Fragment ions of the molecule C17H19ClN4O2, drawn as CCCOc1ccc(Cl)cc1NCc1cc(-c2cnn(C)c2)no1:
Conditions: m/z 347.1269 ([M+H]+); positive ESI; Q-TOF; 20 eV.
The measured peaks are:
LARGE [> 30 %]: 150.067 / 185.061 / 347.127 | MEDIUM [5–30 %]: 143.014 / 162.067 / 198.069 | SMALL [≤ 5 %]: 122.072 / 156.021 / 305.080
Collision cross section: 189.3
